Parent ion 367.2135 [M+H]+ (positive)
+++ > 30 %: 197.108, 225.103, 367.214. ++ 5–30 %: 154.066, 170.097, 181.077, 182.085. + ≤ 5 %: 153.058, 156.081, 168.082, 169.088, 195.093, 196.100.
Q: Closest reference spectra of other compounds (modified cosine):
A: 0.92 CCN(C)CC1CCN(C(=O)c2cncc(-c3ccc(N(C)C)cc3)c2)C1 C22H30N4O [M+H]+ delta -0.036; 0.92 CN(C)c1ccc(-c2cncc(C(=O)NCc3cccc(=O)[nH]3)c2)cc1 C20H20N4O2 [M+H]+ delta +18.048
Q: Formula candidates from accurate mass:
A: C21H26N4O2 (+1.8 ppm), C14H23FN10O (+6.0 ppm), C19H36Cl2O2 (-8.2 ppm), C13H27FN6O5 (+9.6 ppm); 42 CHNOPSFCl formulas within 10 ppm
Q: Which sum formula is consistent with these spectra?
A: C21H26N4O2
Q: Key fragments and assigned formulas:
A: 225.103 C14H13N2O+, 197.108 C13H13N2+, 196.100 C13H12N2+, 182.085 C12H10N2+, 181.077 C12H9N2+, 156.081 C11H10N+, 154.066 C11H8N+, 153.058 C11H7N+
Q: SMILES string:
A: CN(C)c1ccc(-c2cncc(C(=O)N3CCCC(CC(N)=O)C3)c2)cc1
Q: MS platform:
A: Bruker timsTOF Pro 2
Q: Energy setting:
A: stepped 20/40/60 eV
Q: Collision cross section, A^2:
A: 196.0
